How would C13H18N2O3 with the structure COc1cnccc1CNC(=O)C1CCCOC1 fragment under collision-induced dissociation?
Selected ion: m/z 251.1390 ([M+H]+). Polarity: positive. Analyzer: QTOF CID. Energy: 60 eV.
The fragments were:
67.0424:19 68.0505:6 78.0348:22 79.0414:12 80.0504:46 92.0501:15 93.0576:27 94.0290:6 94.0657:18 95.0371:68 95.0610:12 107.0607:31 108.0449:41 108.0690:10 110.0605:100 119.0608:6 120.0452:5 121.0412:8 122.0607:71 123.0566:86
